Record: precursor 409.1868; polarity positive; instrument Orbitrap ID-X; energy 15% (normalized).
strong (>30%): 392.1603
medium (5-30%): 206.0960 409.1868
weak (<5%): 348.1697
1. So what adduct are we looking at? [M+H]+
2. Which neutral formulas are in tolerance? C16H31F3O6S (+0.4 ppm), C22H24N4O4 (-0.6 ppm), C23H25FN4S (+2.8 ppm); 61 CHNOPSFCl formulas within 5 ppm
3. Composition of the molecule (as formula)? C22H24N4O4
4. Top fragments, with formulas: 392.1603 C22H22N3O4+; 348.1697 C21H22N3O2+; 206.0960 C15H12N+
5. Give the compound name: EiM08-07336
6. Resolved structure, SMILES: NC(=O)NCCCC(NC(=O)Cn1c(-c2ccccc2)cc2ccccc21)C(=O)O
